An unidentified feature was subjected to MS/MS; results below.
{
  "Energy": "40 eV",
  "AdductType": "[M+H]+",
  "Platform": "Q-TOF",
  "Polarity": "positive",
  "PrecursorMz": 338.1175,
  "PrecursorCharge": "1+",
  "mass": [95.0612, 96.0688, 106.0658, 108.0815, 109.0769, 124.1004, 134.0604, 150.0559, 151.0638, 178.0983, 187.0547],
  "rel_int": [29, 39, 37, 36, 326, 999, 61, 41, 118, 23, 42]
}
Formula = C15H19N3O4S
Smiles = CCn1nc(C)c(S(=O)(=O)Nc2ccc(C(=O)O)cc2C)c1C
